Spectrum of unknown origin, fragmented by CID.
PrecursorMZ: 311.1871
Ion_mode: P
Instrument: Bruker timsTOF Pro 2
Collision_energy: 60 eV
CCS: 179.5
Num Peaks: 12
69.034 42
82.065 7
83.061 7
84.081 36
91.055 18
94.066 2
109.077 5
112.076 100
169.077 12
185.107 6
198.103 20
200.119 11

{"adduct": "[M+H]+", "neutral_mass": "310.1794", "fragments": "200.119 C12H14N3+; 198.103 C12H12N3+; 169.077 C11H9N2+; 112.076 C6H10NO+; 91.055 C7H7+; 84.081 C5H10N+; 83.061 C4H7N2+; 69.034 C4H5O+", "diagnostic_ions": "91.055 = benzyl/tropylium", "formula": "C18H22N4O", "rdbe": "10", "groups": "lactam; aniline nitrogen; benzene ring; pyrimidine", "smiles": "CN(CCN1CCCC1=O)c1ccnc(Cc2ccccc2)n1"}
